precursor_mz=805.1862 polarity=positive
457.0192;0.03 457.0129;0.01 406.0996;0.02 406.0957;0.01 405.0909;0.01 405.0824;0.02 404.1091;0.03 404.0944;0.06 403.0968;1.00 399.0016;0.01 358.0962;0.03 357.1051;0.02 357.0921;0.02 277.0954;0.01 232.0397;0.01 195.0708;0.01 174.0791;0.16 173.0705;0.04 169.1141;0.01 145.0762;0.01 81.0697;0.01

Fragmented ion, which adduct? [2M+H]+
Assigned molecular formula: C19H18N2O6S
Fragment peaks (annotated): 174.0791 C10H10N2O+
Key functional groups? carboxylic acid; aniline nitrogen; sulfonamide; benzene ring
Inferred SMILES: Cc1cc(S(=O)(=O)Nc2ccc3oc(C4CC4)nc3c2)ccc1OCC(=O)O
Which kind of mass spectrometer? Bruker timsTOF Pro 2
Collision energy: 60 eV
CCS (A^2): 267.8
